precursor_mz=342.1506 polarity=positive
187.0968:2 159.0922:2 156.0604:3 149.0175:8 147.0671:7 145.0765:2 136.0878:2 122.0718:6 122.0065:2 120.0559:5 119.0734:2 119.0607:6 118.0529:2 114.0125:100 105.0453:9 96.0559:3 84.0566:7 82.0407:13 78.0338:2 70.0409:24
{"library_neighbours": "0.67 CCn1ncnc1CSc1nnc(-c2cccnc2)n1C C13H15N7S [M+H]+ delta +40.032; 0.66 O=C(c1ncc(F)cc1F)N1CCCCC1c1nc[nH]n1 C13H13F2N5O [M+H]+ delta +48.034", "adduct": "[M+H]+", "neutral_mass": "341.1423", "formula": "C16H19N7S", "smiles": "C=CCn1c(SCc2ncnn2CCC)nnc1-c1cccnc1", "instrument": "Bruker timsTOF Pro 2", "collision_energy": "60 eV", "ccs": "182.6"}
